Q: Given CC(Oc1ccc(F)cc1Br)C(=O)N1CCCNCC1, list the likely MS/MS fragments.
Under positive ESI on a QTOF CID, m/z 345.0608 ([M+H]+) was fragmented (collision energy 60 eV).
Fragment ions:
#m/e	RelativeIntensity	annotation
68.052	12	C4H6N+
82.065	100	C5H8N+
84.036	15	C5H5F+
98.060	12	C5H8NO+
98.083	25	C5H10N2+
99.092	26	C5H11N2+
101.078	10
110.053	23	C7H7F+
119.051	12
138.047	74
172.942	17	C6H3BrF+
173.946	15
CCS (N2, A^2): 165.8
